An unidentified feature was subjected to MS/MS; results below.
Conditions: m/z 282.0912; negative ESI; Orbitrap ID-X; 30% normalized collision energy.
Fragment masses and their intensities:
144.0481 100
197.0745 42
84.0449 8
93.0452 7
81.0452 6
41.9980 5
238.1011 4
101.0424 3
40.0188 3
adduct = [M-H]-
formula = C12H17N3O3S
smiles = O=C(O)c1cc(CCNC(=O)C2CCSCC2)[nH]n1
